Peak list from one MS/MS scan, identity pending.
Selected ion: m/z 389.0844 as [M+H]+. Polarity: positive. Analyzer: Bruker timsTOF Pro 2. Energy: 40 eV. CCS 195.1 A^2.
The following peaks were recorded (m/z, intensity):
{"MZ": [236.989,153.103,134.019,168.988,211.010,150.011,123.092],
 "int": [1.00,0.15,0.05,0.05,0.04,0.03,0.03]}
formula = C18H17ClN4O2S
name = (2R,3R)-N-[5-(4-chlorophenyl)-1,3-thiazol-2-yl]-2-(1-methyl-1H-pyrazol-5-yl)oxolane-3-carboxamide
smiles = c1nc(NC(=O)C2CCOC2c2ccnn2C)sc1-c1ccc(Cl)cc1
